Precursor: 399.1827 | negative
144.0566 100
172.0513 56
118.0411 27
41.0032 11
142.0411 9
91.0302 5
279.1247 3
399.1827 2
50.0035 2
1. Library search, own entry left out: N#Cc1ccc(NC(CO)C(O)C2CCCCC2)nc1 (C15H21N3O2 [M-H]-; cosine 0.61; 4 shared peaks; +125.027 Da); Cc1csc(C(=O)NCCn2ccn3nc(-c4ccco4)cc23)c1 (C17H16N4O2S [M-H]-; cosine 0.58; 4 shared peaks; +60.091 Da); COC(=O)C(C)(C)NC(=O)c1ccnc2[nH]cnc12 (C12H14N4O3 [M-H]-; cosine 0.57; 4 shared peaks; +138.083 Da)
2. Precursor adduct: [M-H]-
3. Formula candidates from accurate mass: C24H24N4O2 (+0.1 ppm), C17H24N10S (-1.6 ppm), C14H30FN4O6P (+3.2 ppm); 51 CHNOPSFCl formulas within 5 ppm
4. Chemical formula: C24H24N4O2
5. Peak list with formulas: 172.0513 C9H6N3O-, 144.0566 C8H6N3-, 118.0411 C6H4N3-, 41.0032 C2HO-
6. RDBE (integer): 15
7. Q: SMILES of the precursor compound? C(Cc1nc2ncccc2[nH]1)C(=O)N(Cc1ccccc1)CC(O)c1ccccc1
8. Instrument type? Orbitrap ID-X, MSn scans merged into one pseudo-MS2
9. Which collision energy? merged NCE 20/30/40/60
